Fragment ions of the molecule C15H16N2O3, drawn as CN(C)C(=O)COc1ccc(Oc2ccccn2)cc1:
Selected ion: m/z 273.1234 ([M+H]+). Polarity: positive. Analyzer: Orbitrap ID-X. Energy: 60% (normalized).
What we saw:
44.0495:1.00 <C2H6N+>
96.0443:0.77 <C5H6NO+>
186.0549:0.60 <C11H8NO2+>
159.0678:0.48 <C10H9NO+>
58.0651:0.39 <C3H8N+>
45.0573:0.35 <C2H7N+>
170.0600:0.32 <C11H8NO+>
72.0443:0.30 <C3H6NO+>
78.0337:0.18 <C5H4N+>
200.0704:0.15 <C12H10NO2+>
87.0678:0.12 <C4H9NO+>
172.0757:0.12 <C11H10NO+>
46.0651:0.11 <C2H8N+>
79.0415:0.09 <C5H5N+>
97.0075:0.08 <C8H+>
43.0179:0.07 <C2H3O+>
